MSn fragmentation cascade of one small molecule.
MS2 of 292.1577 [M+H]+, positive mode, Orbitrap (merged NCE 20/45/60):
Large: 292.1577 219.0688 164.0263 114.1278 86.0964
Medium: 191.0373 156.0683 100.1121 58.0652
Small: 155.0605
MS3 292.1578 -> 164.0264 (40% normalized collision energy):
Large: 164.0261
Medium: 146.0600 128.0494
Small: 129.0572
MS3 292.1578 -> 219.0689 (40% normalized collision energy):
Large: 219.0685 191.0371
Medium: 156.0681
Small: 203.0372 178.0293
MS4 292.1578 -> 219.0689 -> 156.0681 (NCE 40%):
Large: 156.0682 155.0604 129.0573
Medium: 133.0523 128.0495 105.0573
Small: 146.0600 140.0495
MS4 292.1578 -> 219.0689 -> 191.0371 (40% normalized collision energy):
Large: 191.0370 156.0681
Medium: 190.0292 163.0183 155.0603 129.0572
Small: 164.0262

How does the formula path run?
C16H23ClN3+ -(C7H16N2)-> C9H7ClN+
C16H23ClN3+ -(C4H11N)-> C12H12ClN2+ -(C2H4Cl)-> C10H8N2+
C16H23ClN3+ -(C4H11N)-> C12H12ClN2+ -(C2H4)-> C10H8ClN2+
- what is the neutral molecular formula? C16H22ClN3
- Proposed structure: CCN(CC)CCCNc1ccnc2cc(Cl)ccc12
- Which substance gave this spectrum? AQ-13 free base
